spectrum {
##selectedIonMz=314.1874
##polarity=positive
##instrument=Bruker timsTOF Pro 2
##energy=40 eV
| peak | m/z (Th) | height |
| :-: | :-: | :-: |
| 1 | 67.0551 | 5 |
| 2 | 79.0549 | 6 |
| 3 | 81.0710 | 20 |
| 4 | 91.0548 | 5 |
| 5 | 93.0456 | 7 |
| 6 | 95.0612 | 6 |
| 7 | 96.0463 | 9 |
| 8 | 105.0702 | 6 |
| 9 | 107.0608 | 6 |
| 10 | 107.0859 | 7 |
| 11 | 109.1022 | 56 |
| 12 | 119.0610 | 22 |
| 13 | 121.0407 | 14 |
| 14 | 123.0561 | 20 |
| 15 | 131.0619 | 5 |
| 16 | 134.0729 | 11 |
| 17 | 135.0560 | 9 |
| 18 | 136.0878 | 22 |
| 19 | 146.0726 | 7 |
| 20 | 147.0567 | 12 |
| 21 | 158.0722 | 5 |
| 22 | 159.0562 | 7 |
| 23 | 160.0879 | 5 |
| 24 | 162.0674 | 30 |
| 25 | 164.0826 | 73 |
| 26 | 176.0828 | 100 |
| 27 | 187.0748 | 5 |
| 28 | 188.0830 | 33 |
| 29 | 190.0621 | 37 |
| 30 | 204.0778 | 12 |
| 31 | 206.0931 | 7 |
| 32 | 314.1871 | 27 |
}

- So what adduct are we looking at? [M+H]+
- What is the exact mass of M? 313.1790
- List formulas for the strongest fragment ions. 190.0621 C9H8N3O2+, 188.0830 C10H10N3O+, 176.0828 C9H10N3O+, 164.0826 C8H10N3O+, 109.1022 C8H13+
- Write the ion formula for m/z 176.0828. C9H10N3O+
- Composition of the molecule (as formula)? C18H23N3O2
- IHD? 9
- Substructures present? amide, furan, pyrazole
- Canonical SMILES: C=CC1(CC(=O)Nc2cn(C)nc2-c2ccco2)CCCCC1
